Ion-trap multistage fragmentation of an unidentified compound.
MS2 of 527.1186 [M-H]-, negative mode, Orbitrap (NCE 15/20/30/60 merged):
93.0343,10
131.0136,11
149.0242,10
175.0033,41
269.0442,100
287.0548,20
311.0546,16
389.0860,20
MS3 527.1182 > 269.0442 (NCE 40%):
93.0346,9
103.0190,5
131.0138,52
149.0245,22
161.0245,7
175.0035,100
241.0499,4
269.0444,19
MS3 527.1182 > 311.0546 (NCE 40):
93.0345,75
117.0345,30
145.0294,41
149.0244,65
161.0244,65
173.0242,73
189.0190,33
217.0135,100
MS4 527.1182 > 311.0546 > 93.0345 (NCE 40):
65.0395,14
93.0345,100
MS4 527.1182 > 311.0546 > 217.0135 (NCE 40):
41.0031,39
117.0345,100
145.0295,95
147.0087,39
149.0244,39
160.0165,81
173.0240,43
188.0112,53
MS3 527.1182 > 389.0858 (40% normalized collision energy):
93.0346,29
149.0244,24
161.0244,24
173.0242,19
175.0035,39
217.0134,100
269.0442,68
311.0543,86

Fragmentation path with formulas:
C26H23O12- -(C11H14O7)-> C15H9O5-
C26H23O12- -(C9H12O6)-> C17H11O6- -(C11H6O5)-> C6H5O-
C26H23O12- -(C9H12O6)-> C17H11O6- -(C6H6O)-> C11H5O5-
C26H23O12- -(C7H6O3)-> C19H17O9-
- Formula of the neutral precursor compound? C26H24O12
- Chemical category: Organic oxygen compounds > Organooxygen compounds > Carbohydrates and carbohydrate conjugates
- Structural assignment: O=C(OC1C(c2c(O)cc(O)c(C(=O)c3ccc(O)cc3)c2O)OC(CO)C(O)C1O)c1ccc(O)cc1
